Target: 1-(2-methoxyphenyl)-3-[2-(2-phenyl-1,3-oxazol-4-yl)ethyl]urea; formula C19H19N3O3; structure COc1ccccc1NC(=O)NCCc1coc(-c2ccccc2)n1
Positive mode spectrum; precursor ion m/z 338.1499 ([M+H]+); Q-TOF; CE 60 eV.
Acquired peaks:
s [over 30%]: 104.050 [C7H6N+], 105.034 [C7H5O+], 109.053 [C6H7NO+], 117.071, 115.055, 77.039 [C6H5+] | m [5 to 30%]: 144.082 [C10H10N+], 91.055 [C7H7+], 103.055, 160.076 [C10H10NO+], 124.077 [C7H10NO+], 128.051 [C9H6N+]
